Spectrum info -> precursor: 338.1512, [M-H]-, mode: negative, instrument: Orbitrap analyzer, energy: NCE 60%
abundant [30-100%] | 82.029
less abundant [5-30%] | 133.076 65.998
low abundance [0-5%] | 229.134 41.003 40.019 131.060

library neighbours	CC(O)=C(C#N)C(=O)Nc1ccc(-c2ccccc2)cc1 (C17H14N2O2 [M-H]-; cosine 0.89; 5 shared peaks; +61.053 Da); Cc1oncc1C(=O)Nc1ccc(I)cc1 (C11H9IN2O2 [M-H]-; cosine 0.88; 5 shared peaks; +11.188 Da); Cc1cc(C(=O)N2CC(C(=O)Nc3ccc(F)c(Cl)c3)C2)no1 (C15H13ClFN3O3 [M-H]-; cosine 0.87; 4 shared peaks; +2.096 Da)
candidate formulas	C19H21N3O3 (+0.5 ppm), C12H21N9OS (-1.5 ppm), C14H24F3N3OS (-2.2 ppm), C13H27Cl2N5O (-2.3 ppm), C16H28ClF2NS (-4.2 ppm); 23 CHNOPSFCl formulas within 5 ppm
formula	C19H21N3O3
groups	amide; benzene ring
smiles	Cc1oncc1C(=O)Nc1ccc2c(c1)N(C(=O)C1CCCC1)CC2
